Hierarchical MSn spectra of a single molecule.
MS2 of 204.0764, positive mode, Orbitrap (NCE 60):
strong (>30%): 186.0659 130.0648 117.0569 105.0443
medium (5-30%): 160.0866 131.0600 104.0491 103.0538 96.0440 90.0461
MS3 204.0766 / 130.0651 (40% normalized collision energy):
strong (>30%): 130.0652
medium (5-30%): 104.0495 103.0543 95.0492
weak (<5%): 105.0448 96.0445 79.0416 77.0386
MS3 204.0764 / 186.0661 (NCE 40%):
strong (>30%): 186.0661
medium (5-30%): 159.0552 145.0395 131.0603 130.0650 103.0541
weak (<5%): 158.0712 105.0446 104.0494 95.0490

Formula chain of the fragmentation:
C10H10N3O2+, minus H2O gives C10H8N3O+
1. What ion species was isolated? [M+H]+
2. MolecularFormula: C10H9N3O2
3. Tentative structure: Cn1cc(C(=O)O)c(-c2cccnc2)n1
